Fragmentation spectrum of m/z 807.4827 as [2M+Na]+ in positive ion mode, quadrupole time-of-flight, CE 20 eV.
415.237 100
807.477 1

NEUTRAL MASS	392.2464
FORMULA	C25H32N2O2
